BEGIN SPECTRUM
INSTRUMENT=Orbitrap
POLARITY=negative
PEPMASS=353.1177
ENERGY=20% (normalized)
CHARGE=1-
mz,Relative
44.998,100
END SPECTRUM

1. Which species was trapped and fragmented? [M+HCOO]-
2. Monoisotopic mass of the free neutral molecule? 308.1195
3. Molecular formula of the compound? C15H20N2O3S
4. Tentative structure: O=C(c1cccnc1)N1CC(S(=O)(=O)C2CCCCC2)C1
